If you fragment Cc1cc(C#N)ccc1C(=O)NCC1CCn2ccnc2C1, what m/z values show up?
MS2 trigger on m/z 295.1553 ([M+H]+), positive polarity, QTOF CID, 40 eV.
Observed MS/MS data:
strong (>30%): 116.050 144.045
medium (5-30%): 120.069 121.077 135.092 295.157
weak (<5%): 81.046 89.039 107.061 119.061 122.084 249.114 277.145
CCS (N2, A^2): 175.7
